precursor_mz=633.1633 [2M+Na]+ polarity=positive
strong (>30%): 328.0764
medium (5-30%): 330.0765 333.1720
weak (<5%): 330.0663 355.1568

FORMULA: C11H19N3O3S2
INSTRUMENT: Bruker timsTOF Pro 2
COLLISION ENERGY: 20 eV
CCS: 237.4
